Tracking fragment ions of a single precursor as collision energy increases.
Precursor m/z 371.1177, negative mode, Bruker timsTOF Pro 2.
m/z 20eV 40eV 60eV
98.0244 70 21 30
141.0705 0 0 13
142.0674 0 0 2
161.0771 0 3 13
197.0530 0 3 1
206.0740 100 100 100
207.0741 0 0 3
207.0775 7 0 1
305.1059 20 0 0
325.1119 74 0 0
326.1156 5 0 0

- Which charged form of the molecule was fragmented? [M+HCOO]-
- Assigned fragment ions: 325.1119 C16H19ClFN2O2-, 305.1059 C16H18ClN2O2-, 206.0740 C12H13ClN-, 161.0771 C11H10F-, 141.0705 C11H9-, 98.0244 C4H4NO2-
- Predicted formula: C16H20ClFN2O2
- Putative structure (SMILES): CC(=O)NCC(=O)NCC1(c2cccc(Cl)c2F)CCCC1
